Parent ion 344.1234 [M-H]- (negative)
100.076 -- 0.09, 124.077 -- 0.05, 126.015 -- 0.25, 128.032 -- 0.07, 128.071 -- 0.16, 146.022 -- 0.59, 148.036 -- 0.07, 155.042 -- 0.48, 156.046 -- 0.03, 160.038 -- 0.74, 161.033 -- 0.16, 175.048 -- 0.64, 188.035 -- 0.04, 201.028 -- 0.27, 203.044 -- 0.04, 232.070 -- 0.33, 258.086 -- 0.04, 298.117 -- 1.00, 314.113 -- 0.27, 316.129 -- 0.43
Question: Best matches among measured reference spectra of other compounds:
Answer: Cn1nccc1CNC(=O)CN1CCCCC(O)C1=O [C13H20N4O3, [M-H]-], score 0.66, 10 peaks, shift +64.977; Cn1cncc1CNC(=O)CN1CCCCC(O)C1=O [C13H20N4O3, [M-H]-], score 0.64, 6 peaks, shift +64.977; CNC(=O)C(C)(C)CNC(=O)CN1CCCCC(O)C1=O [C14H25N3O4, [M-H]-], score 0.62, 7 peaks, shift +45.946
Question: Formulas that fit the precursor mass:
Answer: C11H24ClN3O7 (+1.2 ppm), C15H18F3N3O3 (+1.9 ppm), C13H20F5N3S (+2.5 ppm), C8H15F4N9O2 (+6.4 ppm), C12H22F3N3O3S (-7.9 ppm); 67 CHNOPSFCl formulas within 10 ppm
Question: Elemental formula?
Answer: C15H18F3N3O3
Question: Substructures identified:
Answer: amide; lactam; alcohol; pyridine; trifluoromethyl
Question: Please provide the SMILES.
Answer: O=C(CN1CCCCC(O)C1=O)NCc1cccc(C(F)(F)F)n1
Question: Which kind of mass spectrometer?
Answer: Bruker timsTOF Pro 2
Question: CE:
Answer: 40 eV
Question: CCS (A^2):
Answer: 188.4
